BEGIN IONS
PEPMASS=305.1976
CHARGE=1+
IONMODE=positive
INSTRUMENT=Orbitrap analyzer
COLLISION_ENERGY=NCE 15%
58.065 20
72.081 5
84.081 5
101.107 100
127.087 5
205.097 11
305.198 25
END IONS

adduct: [M+H]+
candidate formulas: C9H24N10S (-0.9 ppm), C16H24N4O2 (+1.3 ppm), C11H25ClN8 (+4.1 ppm); 7 CHNOPSFCl formulas within 5 ppm
formula: C16H24N4O2
groups: tertiary amine; aniline nitrogen; urea; benzene ring; morpholine
smiles: CN(C)C1CN(C(=O)Nc2cccc(N3CCOCC3)c2)C1
